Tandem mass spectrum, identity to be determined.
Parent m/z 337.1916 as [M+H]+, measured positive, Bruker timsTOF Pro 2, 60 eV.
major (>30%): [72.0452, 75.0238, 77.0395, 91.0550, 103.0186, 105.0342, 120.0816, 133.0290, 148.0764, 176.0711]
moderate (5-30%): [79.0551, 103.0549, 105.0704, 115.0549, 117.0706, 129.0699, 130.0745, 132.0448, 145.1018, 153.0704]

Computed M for [M+H]+: 337.1916 - 1.0073 = 336.1843
Got 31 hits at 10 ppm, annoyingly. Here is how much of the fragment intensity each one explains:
C21H24N2O2 +1.6 ppm, 100%
C18H25FN2O3 -1.8 ppm, 99%
C18H28N2O2S -8.4 ppm, 99%
In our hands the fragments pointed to C21H24N2O2: +1.6 ppm, RDBE 11.
Key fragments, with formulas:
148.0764 C9H10NO+, loss of C12H15NO
133.0290 C8H5O2+, loss of C13H20N2
120.0816 C8H10N+, loss of C13H15NO2
105.0342 C7H5O+, loss of C14H20N2O; benzoyl
103.0186 C7H3O+, loss of C14H22N2O
91.0550 C7H7+, loss of C14H18N2O2; benzyl/tropylium
77.0395 C6H5+, loss of C15H20N2O2; phenyl
75.0238 C6H3+, loss of C15H22N2O2
72.0452 C3H6NO+, loss of C18H19NO
Cleaved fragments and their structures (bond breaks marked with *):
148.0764 *c1cccc(C(=O)N(C)C)c1
133.0290 *C(=O)c1cccc(C(*)=O)c1
91.0550 *C(*)c1ccccc1
77.0395 *c1ccccc1
Identified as N,N-dimethyl-3-(4-phenylpiperidine-1-carbonyl)benzamide (C21H24N2O2); SMILES: CN(C)C(=O)c1cccc(C(=O)N2CCC(c3ccccc3)CC2)c1
